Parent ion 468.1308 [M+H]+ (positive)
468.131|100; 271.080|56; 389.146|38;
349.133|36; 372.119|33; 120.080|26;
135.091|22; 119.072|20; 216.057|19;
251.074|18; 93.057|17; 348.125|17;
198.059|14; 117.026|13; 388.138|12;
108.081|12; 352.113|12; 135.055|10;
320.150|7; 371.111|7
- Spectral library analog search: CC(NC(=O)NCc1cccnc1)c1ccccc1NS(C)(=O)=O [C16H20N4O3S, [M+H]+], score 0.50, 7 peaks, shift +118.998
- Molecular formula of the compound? C20H20F3N5O3S
- Unsaturation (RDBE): 12
- Resolved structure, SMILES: CN(c1cccc(CNc2nc(Nc3ccc(O)cc3)ncc2C(F)(F)F)c1)S(C)(=O)=O
- Which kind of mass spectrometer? Orbitrap ID-X, MSn scans merged into one pseudo-MS2
- CE: merged NCE 20/40/45/60
